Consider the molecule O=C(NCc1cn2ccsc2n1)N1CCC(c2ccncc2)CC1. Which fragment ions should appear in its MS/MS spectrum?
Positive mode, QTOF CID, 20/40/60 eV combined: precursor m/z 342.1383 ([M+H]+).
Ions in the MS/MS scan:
strong (>30%): 137.017 163.124 180.023
medium (5-30%): 111.001 342.138
weak (<5%): 130.065 146.097
CCS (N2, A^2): 186.4
